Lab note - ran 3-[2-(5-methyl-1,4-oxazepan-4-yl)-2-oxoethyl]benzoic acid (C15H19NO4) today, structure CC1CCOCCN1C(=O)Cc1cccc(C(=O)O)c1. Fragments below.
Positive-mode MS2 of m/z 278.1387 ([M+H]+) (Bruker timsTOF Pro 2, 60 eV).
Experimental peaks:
Tall: 135.0447 [C8H7O2+] 77.0387 [C6H5+] 107.0496 [C7H7O+]. Medium: 79.0541 [C6H7+] 89.0388 [C7H5+] 91.0541 [C7H7+] 117.0340 [C8H5O+] 88.0755 [C4H10NO+]. Short: 65.0387 [C5H5+] 133.0302 [C8H5O2+] 116.0501 [C8H6N+] 116.1072 [C6H14NO+].
Ion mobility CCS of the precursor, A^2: 165.0
